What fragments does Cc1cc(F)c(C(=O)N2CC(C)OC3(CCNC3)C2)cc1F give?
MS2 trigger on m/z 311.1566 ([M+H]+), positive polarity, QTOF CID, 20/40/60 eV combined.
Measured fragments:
Tall: 82.066; 155.031; 311.157 | Medium: 67.042; 127.036; 212.089; 230.099 | Short: 101.020
